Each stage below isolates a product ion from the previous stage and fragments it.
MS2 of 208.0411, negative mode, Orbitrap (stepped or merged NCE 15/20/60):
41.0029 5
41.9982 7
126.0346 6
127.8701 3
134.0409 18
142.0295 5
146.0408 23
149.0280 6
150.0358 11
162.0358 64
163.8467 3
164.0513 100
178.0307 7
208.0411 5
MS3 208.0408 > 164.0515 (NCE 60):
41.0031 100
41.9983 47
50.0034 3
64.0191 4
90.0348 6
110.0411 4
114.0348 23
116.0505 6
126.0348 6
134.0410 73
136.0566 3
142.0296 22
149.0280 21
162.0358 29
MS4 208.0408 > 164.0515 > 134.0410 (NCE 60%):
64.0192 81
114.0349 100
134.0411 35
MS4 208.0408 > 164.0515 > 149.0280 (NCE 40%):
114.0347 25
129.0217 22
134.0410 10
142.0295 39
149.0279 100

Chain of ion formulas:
C10H7FNO3- -(CO2)-> C9H7FNO- -(CH2O)-> C8H5FN-
C10H7FNO3- -(CO2)-> C9H7FNO- -(CH3)-> C8H4FNO-
PRECURSOR_TYPE: [M-H]-
Q: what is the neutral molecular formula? C10H8FNO3
Candidate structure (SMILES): O=C1CC(C(=O)O)c2ccc(F)cc2N1
